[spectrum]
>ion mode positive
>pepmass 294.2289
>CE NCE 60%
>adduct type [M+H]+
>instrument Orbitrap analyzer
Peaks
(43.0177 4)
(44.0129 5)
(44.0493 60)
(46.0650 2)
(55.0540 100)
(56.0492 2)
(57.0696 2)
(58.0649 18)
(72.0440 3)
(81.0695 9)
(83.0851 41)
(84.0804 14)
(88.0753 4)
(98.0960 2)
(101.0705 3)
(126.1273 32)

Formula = C15H27N5O
Smiles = CCN(C(=O)Cn1nnnc1C(C)(C)C)C1CCCCC1
